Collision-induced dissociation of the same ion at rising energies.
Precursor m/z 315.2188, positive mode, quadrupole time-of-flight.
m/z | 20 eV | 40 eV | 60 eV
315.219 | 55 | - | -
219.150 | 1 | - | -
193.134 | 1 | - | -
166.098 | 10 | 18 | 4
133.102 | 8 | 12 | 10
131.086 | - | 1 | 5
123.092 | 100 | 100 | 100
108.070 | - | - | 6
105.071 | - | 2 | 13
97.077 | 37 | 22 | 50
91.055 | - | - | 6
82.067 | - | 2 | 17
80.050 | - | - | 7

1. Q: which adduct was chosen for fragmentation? [M+H]+
2. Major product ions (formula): 166.098 C8H12N3O+, 133.102 C10H13+, 123.092 C7H11N2+, 105.071 C8H9+, 97.077 C5H9N2+
3. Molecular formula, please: C18H26N4O
4. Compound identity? 3-[1-(1,3-dimethyl-1H-pyrazol-4-yl)ethyl]-1-[1-(2,5-dimethylphenyl)ethyl]urea
5. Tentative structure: Cc1ccc(C)c(C(C)NC(=O)NC(C)c2cn(C)nc2C)c1
